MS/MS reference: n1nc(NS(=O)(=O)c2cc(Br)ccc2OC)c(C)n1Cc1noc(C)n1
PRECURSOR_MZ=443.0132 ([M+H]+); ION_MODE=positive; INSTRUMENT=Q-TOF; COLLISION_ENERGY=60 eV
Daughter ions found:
78.046   46; 97.040   100; 123.067   43; 138.066   40; 154.949   63; 174.922   47
CCS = 191.0
